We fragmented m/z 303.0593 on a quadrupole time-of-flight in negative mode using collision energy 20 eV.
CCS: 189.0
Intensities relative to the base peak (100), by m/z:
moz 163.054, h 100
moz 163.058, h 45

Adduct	[M-H]-
Formula	C10H16N4O3S2
Smiles	CS(=O)(=O)N1CCN(C(=O)NCc2nccs2)CC1
